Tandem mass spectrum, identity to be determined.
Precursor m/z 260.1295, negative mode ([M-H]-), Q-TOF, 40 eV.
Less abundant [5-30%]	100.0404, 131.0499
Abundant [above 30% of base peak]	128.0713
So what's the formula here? C15H19NO3. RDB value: 7. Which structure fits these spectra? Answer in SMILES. Cc1ccc(CC(=O)N(CC(=O)O)C2CCC2)cc1.
